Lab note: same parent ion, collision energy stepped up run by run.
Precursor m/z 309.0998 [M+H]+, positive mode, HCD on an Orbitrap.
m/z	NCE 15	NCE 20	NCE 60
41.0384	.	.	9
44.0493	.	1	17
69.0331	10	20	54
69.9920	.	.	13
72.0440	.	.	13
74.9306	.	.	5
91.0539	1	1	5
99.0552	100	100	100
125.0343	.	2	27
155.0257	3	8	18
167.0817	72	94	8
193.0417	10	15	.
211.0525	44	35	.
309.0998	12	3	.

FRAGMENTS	211.0525 C11H12ClO2+, 193.0417 C11H10ClO+, 167.0817 C8H11N2O2+, 155.0257 C8H8ClO+, 125.0343 C5H5N2O2+, 99.0552 C4H7N2O+, 72.0440 C3H6NO+, 69.0331 C4H5O+
FORMULA	C15H17ClN2O3
SMILES	Cc1cc(NC(=O)CCCOc2ccc(Cl)cc2C)no1
